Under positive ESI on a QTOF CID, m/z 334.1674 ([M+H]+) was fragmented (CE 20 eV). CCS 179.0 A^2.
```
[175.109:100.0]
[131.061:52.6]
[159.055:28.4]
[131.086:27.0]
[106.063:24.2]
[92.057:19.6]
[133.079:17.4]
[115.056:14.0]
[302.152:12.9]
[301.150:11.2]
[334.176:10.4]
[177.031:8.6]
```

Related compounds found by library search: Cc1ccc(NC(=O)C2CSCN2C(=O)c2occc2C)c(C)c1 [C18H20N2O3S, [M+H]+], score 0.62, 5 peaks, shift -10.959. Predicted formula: C19H19N5O. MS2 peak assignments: 131.086 C10H11+, 115.056 C9H7+. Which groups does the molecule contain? amide; benzene ring. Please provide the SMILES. O=C(Cc1ccc(-n2cnnn2)cc1)NCC1CC1c1ccccc1.
